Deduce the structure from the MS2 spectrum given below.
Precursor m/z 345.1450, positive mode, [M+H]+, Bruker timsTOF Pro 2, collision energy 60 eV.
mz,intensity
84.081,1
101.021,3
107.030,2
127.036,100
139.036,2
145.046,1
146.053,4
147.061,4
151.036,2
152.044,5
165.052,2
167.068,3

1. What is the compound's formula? C16H22F2N2O2S
2. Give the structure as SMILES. CS(=O)(=O)N1CCC(NC(c2cc(F)ccc2F)C2CC2)CC1
